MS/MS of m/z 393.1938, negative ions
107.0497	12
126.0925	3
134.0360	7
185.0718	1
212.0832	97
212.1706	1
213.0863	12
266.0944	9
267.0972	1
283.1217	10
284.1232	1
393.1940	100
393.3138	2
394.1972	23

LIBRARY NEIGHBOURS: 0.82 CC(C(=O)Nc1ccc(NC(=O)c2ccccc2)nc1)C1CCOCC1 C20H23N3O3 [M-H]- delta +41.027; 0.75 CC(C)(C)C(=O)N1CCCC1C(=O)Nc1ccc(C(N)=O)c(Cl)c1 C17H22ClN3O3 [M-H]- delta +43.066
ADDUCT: [M-H]-
NEUTRAL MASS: 394.2005
FORMULA: C22H26N4O3
FRAGMENTS: 283.1217 C15H15N4O2-, 212.0832 C12H10N3O-, 107.0497 C7H7O-
GROUPS: amide; benzene ring; pyridine
SMILES: O=C(CCNC(=O)C1CCCCC1)Nc1ccc(NC(=O)c2ccccc2)nc1
INSTRUMENT: Bruker timsTOF Pro 2
COLLISION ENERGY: 20/40/60 eV combined
CCS: 211.1
